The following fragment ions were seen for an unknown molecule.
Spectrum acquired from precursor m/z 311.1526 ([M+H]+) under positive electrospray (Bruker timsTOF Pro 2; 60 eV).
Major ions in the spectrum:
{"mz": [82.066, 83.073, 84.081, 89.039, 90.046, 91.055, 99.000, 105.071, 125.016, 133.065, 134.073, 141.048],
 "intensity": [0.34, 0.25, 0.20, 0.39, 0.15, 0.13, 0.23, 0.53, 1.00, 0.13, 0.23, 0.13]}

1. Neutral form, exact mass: 310.1448
2. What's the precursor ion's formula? C16H24ClN2O2+
3. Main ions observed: 125.016 C7H6Cl+, 105.071 C8H9+, 99.000 C5H4Cl+, 91.055 C7H7+, 89.039 C7H5+, 84.081 C5H10N+, 83.073 C5H9N+, 82.066 C5H8N+
4. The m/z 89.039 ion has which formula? C7H5+
5. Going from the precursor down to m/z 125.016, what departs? C9H18N2O2
6. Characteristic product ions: 125.016 = chlorobenzyl; 84.081 = tetrahydropyridinium (piperidine type)
7. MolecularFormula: C16H23ClN2O2
8. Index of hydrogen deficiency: 6
9. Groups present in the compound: amide; secondary amine; benzene ring; piperidine; aryl chloride
10. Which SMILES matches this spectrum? CNC1CCN(C(=O)C(C)Oc2cc(C)ccc2Cl)CC1
